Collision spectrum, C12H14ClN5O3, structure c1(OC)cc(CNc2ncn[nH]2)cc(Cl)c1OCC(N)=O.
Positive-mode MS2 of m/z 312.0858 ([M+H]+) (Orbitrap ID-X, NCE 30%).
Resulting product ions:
strong (>30%): 97.0508 [C3H5N4+] 171.0207 [C8H8ClO2+] 228.0422 [C10H11ClNO3+]
medium (5-30%): 58.0287 [C2H4NO+] 170.0368 [C8H9ClNO+]
weak (<5%): 187.0156
